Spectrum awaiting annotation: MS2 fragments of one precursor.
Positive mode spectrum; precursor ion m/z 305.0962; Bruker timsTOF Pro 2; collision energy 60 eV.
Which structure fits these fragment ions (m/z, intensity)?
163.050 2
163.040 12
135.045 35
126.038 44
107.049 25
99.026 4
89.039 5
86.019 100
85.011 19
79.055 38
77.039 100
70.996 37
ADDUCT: [M+H]+
FRAGMENTS: 126.038 C6H8NS+, 79.055 C6H7+, 77.039 C6H5+
DIAGNOSTIC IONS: 77.039 = phenyl
FORMULA: C15H16N2O3S
SMILES: Cc1cc(C(=O)O)cc(C(=O)NCc2nc(C)c(C)s2)c1
NAME: 3-{[(4,5-dimethyl-1,3-thiazol-2-yl)methyl]carbamoyl}-5-methylbenzoic acid
